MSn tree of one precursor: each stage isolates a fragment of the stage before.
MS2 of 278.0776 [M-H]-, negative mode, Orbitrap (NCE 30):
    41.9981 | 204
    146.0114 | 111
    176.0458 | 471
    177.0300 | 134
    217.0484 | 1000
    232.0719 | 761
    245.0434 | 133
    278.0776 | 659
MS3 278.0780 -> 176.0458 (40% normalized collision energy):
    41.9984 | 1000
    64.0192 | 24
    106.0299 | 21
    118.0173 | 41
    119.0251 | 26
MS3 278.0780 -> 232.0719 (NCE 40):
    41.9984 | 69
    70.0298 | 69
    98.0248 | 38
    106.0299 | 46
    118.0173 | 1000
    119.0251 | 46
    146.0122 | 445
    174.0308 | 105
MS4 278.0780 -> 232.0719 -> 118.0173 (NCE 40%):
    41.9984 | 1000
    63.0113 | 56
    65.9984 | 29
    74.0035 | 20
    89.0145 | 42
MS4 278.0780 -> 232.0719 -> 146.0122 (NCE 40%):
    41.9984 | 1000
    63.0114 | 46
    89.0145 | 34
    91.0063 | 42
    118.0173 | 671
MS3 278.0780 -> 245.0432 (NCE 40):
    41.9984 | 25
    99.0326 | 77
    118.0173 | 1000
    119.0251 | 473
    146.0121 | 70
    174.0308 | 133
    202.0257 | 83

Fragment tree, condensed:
C12H12N3O5- -(C4H6O3)-> C8H6N3O2-
C12H12N3O5- -(CH2O2)-> C11H10N3O3- -(C5H8NO2)-> C6H2N2O-
C12H12N3O5- -(CH2O2)-> C11H10N3O3- -(C4H8NO)-> C7H2N2O2-
C12H12N3O5- -(CH5O)-> C11H7N3O4-
What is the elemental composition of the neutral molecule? C12H13N3O5. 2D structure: Cc1noc2ncc(C(=O)NCC(C)(O)C(=O)O)cc12.
